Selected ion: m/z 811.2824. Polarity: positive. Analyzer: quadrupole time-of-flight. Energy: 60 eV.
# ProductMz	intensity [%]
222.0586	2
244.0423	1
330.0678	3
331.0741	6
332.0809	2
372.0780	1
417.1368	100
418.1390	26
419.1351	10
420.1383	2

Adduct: [2M+Na]+
Formula: C21H22N4O2S
Groups: amide; thioether; benzene ring; pyrazole
Smiles: Cc1cn(-c2ccccc2)nc1NC(=O)c1ccccc1SCC(=O)N(C)C
